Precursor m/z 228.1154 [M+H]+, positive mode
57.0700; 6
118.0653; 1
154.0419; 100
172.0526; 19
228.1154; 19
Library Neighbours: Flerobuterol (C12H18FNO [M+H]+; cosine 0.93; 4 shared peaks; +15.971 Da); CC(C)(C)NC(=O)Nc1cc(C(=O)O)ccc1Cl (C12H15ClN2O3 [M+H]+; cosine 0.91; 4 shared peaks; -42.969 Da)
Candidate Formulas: C7H15F2N3O3 (-0.1 ppm), C12H18ClNO (+1.9 ppm), C8H19FNO3P (-2.4 ppm), C10H17N3OS (-4.9 ppm), C10H14FN3O2 (+4.9 ppm); 7 CHNOPSFCl formulas within 5 ppm
Formula: C12H18ClNO
Smiles: CC(C)(C)NCC(O)c1ccccc1Cl
Instrument: Orbitrap ID-X
Collision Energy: NCE 20%
